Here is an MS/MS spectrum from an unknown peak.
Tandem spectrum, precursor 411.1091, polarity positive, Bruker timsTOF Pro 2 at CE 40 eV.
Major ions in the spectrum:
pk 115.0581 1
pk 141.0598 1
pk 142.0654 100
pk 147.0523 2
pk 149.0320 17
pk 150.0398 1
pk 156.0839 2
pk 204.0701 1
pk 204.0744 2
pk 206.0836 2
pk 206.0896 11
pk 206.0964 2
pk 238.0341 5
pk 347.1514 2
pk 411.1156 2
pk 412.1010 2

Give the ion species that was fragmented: [M+Na]+. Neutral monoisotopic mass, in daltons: 388.1205. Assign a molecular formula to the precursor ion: C18H20N4NaO4S+. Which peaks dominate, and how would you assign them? 206.0896 C8H13N3NaO2+, 149.0320 C5H6N2NaO2+, 142.0654 C10H8N+. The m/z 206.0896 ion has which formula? C8H13N3NaO2+. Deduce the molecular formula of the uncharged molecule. C18H20N4O4S. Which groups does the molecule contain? sulfonamide, benzene ring, pyridine, morpholine. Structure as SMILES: CCc1nnc(C2CN(S(=O)(=O)Cc3cccc4cccnc34)CCO2)o1.
